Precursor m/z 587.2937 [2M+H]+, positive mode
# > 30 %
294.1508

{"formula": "C16H20FNO3", "instrument": "Bruker timsTOF Pro 2", "collision_energy": "20 eV", "ccs": "228.5"}
